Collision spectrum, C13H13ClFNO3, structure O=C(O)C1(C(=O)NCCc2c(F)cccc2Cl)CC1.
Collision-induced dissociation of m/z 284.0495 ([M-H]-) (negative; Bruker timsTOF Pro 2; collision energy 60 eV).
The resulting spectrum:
mz	Abund
84.045	1000
143.007	55
149.017	25
191.027	140
191.031	24
CCS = 165.2
